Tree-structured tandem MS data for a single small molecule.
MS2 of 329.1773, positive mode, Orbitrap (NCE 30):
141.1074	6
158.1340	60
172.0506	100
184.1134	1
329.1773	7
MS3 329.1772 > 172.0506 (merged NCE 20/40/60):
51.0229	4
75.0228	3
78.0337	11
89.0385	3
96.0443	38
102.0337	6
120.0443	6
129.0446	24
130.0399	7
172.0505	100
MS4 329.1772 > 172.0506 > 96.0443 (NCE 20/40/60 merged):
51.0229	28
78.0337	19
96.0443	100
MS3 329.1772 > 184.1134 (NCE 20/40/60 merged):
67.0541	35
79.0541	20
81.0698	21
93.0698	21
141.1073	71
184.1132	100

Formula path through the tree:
C18H22FN4O+ -(C9H16FN)-> C9H6N3O+ -(C4N2)-> C5H6NO+
C18H22FN4O+ -(C8H7N3)-> C10H15FNO+
adduct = [M+H]+
formula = C18H21FN4O
smiles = O=C(Nc1cc2ccccc2nn1)N1C2CCC1CC(CCF)C2
